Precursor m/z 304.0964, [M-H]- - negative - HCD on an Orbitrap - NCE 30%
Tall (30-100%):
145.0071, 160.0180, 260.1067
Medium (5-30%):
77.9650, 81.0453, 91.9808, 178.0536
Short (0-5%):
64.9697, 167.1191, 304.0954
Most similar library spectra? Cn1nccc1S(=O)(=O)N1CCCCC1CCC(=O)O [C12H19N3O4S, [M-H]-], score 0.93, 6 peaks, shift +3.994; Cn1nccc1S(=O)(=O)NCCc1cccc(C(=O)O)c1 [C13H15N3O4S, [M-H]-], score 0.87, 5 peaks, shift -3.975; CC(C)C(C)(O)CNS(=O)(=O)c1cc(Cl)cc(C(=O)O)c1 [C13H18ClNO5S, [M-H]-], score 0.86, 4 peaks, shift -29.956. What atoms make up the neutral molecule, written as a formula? C11H19N3O5S. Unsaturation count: 4. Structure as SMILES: CC(C)C(C)(O)CNS(=O)(=O)c1cnn(CC(=O)O)c1.
